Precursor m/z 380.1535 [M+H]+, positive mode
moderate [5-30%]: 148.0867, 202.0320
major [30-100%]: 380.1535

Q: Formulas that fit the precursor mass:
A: C11H25Cl2F2N7O (-0.9 ppm), C20H21N5OS (-1.2 ppm), C11H20F2N9O2P (+4.4 ppm); 44 CHNOPSFCl formulas within 5 ppm
Q: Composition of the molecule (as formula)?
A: C20H21N5OS
Q: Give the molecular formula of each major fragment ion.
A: 202.0320 C11H8NOS+; 148.0867 C8H10N3+
Q: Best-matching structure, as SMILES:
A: Cc1ccc(N2CC(N(C)C(=O)c3sc(-c4ccccc4)nc3C)C2)nn1
Q: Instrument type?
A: Orbitrap ID-X
Q: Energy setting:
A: 20% (normalized)
